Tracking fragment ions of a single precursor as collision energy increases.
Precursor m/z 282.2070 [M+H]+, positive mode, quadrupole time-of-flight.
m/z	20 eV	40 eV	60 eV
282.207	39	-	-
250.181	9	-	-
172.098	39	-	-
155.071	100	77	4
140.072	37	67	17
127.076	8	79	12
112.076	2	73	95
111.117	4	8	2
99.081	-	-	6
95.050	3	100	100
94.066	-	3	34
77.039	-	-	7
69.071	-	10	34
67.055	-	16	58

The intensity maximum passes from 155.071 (C8H11O3+) at low energy to 95.050 (C6H7O+) at high energy.
Fragments: 172.098 C8H14NO3+; 155.071 C8H11O3+; 140.072 C7H10NO2+; 127.076 C7H11O2+; 112.076 C6H10NO+; 95.050 C6H7O+; 94.066 C6H8N+; 69.071 C5H9+
Formula: C16H27NO3
Smiles: COC(=O)C1CCC(C(=O)NC2(C)CCC(C)CC2)C1
